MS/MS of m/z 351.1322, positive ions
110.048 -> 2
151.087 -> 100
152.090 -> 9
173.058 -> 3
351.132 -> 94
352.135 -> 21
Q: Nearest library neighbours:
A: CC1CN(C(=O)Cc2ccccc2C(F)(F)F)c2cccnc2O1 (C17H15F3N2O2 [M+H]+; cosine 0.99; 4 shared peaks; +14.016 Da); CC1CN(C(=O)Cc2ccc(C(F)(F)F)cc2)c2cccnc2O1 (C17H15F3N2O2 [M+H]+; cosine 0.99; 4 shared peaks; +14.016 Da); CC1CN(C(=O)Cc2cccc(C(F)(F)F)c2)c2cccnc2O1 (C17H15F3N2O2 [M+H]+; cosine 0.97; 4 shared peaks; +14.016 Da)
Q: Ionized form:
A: [M+H]+
Q: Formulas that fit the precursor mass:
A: C9H19F4N6O2P (+1.7 ppm), C18H17F3N2O2 (+2.0 ppm), C13H18N8O2S (-6.9 ppm), C8H21F3N8S2 (-9.6 ppm); 88 CHNOPSFCl formulas within 10 ppm
Q: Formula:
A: C18H17F3N2O2
Q: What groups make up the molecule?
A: amide, benzene ring, pyridine, trifluoromethyl
Q: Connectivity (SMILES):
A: CC1CN(C(=O)CCc2ccccc2C(F)(F)F)c2cccnc2O1
Q: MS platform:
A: Bruker timsTOF Pro 2
Q: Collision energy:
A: 20 eV
Q: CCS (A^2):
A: 173.9
